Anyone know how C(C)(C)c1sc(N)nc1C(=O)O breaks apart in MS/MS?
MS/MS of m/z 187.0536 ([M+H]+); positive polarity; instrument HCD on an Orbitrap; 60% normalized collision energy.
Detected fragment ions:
42.0337:17
55.0540:23
58.9948:37
59.9900:20
65.0383:83
67.0414:15
81.0571:11
82.0649:100
97.0104:11
99.0261:59
114.0370:18 [C5H8NS+]
141.0479:79 [C6H9N2S+]
